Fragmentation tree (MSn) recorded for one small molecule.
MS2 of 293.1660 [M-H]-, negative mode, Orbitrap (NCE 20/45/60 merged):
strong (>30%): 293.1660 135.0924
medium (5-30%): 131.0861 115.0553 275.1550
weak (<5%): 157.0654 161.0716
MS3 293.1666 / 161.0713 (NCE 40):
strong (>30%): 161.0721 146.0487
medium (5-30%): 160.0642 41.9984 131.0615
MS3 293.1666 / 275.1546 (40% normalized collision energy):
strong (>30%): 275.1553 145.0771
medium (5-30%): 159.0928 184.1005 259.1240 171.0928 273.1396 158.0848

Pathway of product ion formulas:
C19H21N2O-, minus C10H12 gives C9H9N2O-
C19H21N2O-, minus H2O gives C19H19N2-
Question: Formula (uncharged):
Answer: C19H22N2O
Question: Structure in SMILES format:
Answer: Cc1cc(C)c(NC(=O)C2CC2c2ccccc2C)c(C)n1
